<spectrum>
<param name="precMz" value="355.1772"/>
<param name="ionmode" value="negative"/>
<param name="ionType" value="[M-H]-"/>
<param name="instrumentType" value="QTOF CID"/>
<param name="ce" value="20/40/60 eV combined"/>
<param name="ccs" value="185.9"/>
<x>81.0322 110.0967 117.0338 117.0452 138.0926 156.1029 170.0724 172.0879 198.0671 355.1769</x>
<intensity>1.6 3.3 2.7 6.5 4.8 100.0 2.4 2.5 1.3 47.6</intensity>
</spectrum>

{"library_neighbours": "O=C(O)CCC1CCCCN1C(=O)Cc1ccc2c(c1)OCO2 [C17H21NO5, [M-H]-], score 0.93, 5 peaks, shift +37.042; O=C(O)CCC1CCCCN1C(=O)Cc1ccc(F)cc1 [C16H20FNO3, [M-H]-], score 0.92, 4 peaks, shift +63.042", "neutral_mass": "356.1848", "candidate_formulas": "C19H24N4O3 (-1.0 ppm), C18H28O7 (+2.7 ppm), C12H30ClN6O2P (-3.3 ppm); 52 CHNOPSFCl formulas within 10 ppm", "formula": "C19H24N4O3", "fragments": "156.1029 C8H14NO2-, 138.0926 C8H12NO-, 110.0967 C7H12N-", "name": "3-{1-[3-(4-phenyl-4H-1,2,4-triazol-3-yl)propanoyl]piperidin-2-yl}propanoic acid", "smiles": "c1(-n2cnnc2CCC(=O)N2CCCCC2CCC(=O)O)ccccc1"}
